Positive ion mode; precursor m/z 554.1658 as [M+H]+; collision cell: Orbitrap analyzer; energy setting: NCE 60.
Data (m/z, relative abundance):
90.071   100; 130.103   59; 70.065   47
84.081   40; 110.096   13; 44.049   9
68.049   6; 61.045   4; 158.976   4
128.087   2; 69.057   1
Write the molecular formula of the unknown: C31H30Cl2FNO3. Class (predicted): Linear diarylheptanoids. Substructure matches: carboxylic acid; tertiary amine; benzene ring; pyrrolidine; aryl chloride. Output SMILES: O=C(O)c1ccc2c(c1)CCCC(c1ccc(Cl)cc1Cl)=C2c1ccc(OC2CCN(CCCF)C2)cc1. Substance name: Amcenestrant.
